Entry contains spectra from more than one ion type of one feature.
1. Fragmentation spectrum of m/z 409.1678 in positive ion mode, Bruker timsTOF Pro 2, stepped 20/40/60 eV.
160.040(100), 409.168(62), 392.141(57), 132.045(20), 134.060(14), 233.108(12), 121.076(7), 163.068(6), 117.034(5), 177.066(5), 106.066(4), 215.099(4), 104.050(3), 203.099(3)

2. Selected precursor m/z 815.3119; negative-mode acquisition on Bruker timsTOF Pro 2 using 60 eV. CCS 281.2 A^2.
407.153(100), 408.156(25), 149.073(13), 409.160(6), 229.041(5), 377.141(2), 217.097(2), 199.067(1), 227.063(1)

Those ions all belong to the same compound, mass 408.1605 from 409.1678 as [M+H]+; 408.1596 from 815.3119 as [2M-H]-.
formula: C22H21FN4O3
fragments: from the [2M-H]- precursor, 407.153 C22H20FN4O3-; 229.041 C12H6FN2O2-; 149.073 C8H9N2O-
smiles: n1ccc(C2OCCC2C(=O)Nc2ccc(C(N)=O)c(C)c2)n1-c1ccc(F)cc1
name: (2S,3S)-N-(4-carbamoyl-3-methylphenyl)-2-[1-(4-fluorophenyl)-1H-pyrazol-5-yl]oxolane-3-carboxamide
